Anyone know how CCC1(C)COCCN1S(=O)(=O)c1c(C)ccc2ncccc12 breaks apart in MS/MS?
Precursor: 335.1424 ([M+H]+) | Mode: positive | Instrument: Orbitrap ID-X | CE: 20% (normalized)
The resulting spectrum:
Peak m/z;I(rel);annotation
128.1070;0.07;C7H14NO+
130.1226;0.12;C7H16NO+
206.0272;0.16;C10H8NO2S+
208.0427;0.05;C10H10NO2S+
249.0694;0.03;C12H13N2O2S+
267.0800;0.03;C12H15N2O3S+
335.1423;1.00;C17H23N2O3S+
